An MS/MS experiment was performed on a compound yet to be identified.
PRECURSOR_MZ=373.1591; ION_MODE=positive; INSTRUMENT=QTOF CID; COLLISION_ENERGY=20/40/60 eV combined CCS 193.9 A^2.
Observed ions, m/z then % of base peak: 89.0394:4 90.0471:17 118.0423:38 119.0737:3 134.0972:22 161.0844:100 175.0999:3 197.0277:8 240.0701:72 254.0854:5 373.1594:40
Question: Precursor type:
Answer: [M+H]+
Question: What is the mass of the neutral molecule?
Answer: 372.1508
Question: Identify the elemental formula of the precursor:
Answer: C20H25N2O3S+
Question: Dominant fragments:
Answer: 240.0701 C11H14NO3S+; 161.0844 C10H11NO+; 118.0423 C8H6O+
Question: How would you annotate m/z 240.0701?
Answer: C11H14NO3S+
Question: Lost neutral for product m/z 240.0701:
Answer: C9H11N
Question: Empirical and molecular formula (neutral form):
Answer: C20H24N2O3S
Question: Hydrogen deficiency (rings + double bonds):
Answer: 10
Question: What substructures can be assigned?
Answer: amide; tertiary amine; benzene ring; piperazine
Question: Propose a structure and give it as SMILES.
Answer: CN1CCN(C(=O)c2ccc(CS(C)(=O)=O)cc2)C(c2ccccc2)C1
